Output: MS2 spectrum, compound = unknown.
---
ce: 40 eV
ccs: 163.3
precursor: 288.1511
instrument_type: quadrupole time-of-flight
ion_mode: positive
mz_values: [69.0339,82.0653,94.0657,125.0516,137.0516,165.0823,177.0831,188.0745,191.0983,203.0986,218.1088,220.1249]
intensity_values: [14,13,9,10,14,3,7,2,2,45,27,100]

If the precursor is [M+H]+, then M = 288.1511 - 1.0073 = 287.1438 Da.
17 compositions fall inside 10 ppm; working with C16H18FN3O (+1.5 ppm; RDBE 9).
Consistent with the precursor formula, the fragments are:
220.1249 C12H15FN3+, loss of C4H4O
218.1088 C12H13FN3+, loss of C4H6O
203.0986 C12H12FN2+, loss of C4H7NO
177.0831 C10H10FN2+, loss of C6H9NO
137.0516 C7H6FN2+, loss of C9H13NO
82.0653 C5H8N+, loss of C11H11FN2O
69.0339 C4H5O+, loss of C12H14FN3
Suggested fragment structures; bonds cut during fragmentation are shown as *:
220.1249 *N1CCC(c2nc3c(F)cccc3[nH]2)CC1
218.1088 *N1CCC(c2nc3c(F)cccc3[nH]2)CC1
203.0986 *CCC(CC*)c1nc2c(F)cccc2[nH]1
137.0516 *c1nc2c(F)cccc2[nH]1
The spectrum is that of 2-(1-cyclopropanecarbonylpiperidin-4-yl)-4-fluoro-1H-1,3-benzodiazole, C16H18FN3O, SMILES O=C(C1CC1)N1CCC(c2nc3c(F)cccc3[nH]2)CC1.
